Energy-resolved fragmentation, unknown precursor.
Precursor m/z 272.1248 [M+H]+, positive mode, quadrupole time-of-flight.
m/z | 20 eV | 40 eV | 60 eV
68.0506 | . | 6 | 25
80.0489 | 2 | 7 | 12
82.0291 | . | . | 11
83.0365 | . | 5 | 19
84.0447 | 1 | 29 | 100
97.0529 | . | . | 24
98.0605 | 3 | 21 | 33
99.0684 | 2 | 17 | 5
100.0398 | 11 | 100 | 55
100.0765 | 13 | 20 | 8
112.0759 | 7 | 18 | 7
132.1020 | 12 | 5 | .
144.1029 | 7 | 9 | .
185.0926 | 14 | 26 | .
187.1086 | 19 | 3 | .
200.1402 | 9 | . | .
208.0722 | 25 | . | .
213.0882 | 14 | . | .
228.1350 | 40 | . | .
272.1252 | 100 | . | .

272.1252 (C11H18N3O5+) is most intense at low collision energy but is overtaken by 84.0447 (C4H6NO+) at high collision energy.
- Identify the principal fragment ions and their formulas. 228.1350 C10H18N3O3+, 213.0882 C9H13N2O4+, 208.0722 C9H10N3O3+, 132.1020 C6H14NO2+, 112.0759 C6H10NO+, 100.0765 C5H10NO+, 100.0398 C4H6NO2+, 99.0684 C5H9NO+
- Neutral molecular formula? C11H17N3O5
- SMILES: O(C)C1CN(C(=O)Cn2nc(C)oc2=O)CC1OC
